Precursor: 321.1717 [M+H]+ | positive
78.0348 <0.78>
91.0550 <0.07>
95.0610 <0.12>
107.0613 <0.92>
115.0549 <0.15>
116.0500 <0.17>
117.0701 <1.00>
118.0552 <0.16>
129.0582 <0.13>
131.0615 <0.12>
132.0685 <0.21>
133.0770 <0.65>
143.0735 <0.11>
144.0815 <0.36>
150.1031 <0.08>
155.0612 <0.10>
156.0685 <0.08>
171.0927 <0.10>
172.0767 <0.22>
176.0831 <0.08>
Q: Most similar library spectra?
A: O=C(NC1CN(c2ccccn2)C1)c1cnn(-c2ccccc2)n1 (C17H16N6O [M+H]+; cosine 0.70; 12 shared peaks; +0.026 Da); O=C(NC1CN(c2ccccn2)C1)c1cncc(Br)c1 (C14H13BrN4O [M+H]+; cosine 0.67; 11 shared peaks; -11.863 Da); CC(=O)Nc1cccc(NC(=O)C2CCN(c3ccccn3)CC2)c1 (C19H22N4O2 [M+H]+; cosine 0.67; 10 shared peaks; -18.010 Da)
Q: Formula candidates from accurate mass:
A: C11H22ClFN8 (+1.3 ppm), C19H20N4O (+2.2 ppm), C11H21F5N4O (+2.7 ppm); 30 CHNOPSFCl formulas within 10 ppm
Q: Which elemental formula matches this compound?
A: C19H20N4O
Q: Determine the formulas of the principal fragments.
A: 172.0767 C11H10NO+; 144.0815 C10H10N+; 133.0770 C8H9N2+; 132.0685 C8H8N2+; 118.0552 C7H6N2+; 116.0500 C8H6N+; 107.0613 C6H7N2+; 78.0348 C5H4N+
Q: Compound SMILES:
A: CCc1cccc2[nH]c(C(=O)NC3CN(c4ccccn4)C3)cc12
Q: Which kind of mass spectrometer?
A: Bruker timsTOF Pro 2
Q: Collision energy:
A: 60 eV
Q: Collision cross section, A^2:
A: 187.4
